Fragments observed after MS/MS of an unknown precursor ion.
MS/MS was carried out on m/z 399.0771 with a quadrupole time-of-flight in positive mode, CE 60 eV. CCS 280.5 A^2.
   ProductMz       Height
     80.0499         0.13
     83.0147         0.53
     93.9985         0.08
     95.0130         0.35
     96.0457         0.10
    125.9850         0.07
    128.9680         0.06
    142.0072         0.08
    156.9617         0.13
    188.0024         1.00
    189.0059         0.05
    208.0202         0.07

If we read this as [M+H]+, the neutral should be 399.0771 - 1.0073 = 398.0698 Da.
235 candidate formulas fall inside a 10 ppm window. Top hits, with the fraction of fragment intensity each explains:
C11H11F5N8OS +0.4 ppm, 100%
C16H19N2O6PS -0.8 ppm, 100%
C17H19ClN2O5S -1.2 ppm, 97%
C14H13F2N6O4P -1.4 ppm, 98%
C11H14N10O3S2 +1.6 ppm, 97%
Peak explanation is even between C17H19ClN2O5S and C11H11F5N8OS. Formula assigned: C17H19ClN2O5S (-1.2 ppm, RDBE 9).
Key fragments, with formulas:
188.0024 C6H6NO4S+, loss of C11H14ClNO
95.0130 C5H3O2+, loss of C12H17ClN2O3S
The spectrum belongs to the C17H19ClN2O5S compound CNS(=O)(=O)c1cc(C(=O)Nc2cc(Cl)ccc2OCC2CCC2)co1.
